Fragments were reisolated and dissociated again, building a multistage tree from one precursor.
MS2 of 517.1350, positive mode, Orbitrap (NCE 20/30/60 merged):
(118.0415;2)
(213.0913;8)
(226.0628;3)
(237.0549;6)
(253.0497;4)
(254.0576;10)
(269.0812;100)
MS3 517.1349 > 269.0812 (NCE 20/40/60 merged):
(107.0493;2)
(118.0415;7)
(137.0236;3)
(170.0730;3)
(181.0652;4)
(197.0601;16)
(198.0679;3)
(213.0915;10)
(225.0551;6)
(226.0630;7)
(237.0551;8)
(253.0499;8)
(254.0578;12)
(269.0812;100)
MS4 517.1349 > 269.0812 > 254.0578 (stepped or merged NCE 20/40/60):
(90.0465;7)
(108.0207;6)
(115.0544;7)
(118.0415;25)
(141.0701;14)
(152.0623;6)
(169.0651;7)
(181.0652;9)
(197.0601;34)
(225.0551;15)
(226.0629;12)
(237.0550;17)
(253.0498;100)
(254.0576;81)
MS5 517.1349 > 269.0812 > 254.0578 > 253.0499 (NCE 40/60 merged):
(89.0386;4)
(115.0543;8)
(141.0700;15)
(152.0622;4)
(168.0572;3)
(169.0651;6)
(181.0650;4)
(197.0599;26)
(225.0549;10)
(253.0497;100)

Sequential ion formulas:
C25H25O12+ -(C9H12O8)-> C16H13O4+ -(CH3)-> C15H10O4+ -(H)-> C15H9O4+
{"adduct": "[M+H]+", "formula": "C25H24O12", "smiles": "COc1ccc(-c2coc3cc(OC4OC(COC(=O)CC(=O)O)C(O)C(O)C4O)ccc3c2=O)cc1"}
